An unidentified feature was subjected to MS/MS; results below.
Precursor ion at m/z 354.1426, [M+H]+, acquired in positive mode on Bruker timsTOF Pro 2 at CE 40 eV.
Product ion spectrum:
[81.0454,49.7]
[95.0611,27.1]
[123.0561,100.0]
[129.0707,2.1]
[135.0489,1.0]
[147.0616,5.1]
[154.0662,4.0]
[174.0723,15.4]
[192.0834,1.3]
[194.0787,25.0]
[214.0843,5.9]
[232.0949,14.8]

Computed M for [M+H]+: 354.1426 - 1.0073 = 353.1353
Elemental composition C17H18F3N3O2 (+0.6 ppm, RDBE 9), picked from 65 formulas within 10 ppm.
Major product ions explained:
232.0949 C11H13F3NO+, loss of C6H6N2O
214.0843 C11H11F3N+, loss of C6H8N2O2
Substructures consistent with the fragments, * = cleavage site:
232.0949 *N1CC(O)CC1c1ccccc1C(F)(F)F
214.0843 *C1CC(c2ccccc2C(F)(F)F)N(*)C1
The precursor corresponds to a C17H18F3N3O2 species with structure C(CC(=O)N1CC(O)CC1c1ccccc1C(F)(F)F)c1c[nH]cn1.
